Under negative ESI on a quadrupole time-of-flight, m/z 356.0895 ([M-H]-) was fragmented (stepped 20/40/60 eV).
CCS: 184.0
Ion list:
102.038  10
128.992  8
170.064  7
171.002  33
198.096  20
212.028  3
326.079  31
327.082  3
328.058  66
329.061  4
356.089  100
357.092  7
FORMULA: C17H21ClFNO2S
GROUPS: amide; thioether; benzene ring; aryl fluoride; aryl chloride
SMILES: CCSC1(CNC(=O)C2CCOC2c2ccc(Cl)c(F)c2)CC1
